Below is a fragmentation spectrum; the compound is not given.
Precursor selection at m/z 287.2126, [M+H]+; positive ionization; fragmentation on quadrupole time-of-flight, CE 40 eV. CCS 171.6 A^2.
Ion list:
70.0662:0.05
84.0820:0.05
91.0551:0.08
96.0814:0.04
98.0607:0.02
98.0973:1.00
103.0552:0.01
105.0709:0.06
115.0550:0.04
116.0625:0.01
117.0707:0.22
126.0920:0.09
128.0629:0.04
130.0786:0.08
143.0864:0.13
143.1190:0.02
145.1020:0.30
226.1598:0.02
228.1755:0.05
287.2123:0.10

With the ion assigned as [M+H]+, the free molecule has mass 287.2126 - 1.0073 = 286.2053.
Note: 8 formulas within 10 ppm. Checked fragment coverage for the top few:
C15H27FN2O2 -1.2 ppm, 50%
C18H26N2O +2.8 ppm, 96%
C11H23FN8 +8.2 ppm, 60%
C15H30N2OS -8.9 ppm, 50%
Fragment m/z 126.0920 (C7H12NO+) is derivable from C18H26N2O only; C11H23FN8 lacks the atoms for it.
We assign C18H26N2O, which fits the MS/MS peaks best (+2.8 ppm; RDBE = 7).
Subformula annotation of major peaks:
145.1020 C11H13+, loss of C7H14N2O
143.0864 C11H11+, loss of C7H16N2O
126.0920 C7H12NO+, loss of C11H15N
117.0707 C9H9+, loss of C9H18N2O
98.0973 C6H12N+, loss of C12H15NO
Suggested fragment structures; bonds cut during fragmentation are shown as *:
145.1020 *CC1CCc2ccccc2C1
143.0864 *CC1CCc2ccccc2C1
126.0920 *CCC(CC*)NC(C)=O
117.0707 *CCc1ccccc1C*
Annotation: O=C(C)NC1CCN(CC2CCc3ccccc3C2)CC1, C18H26N2O
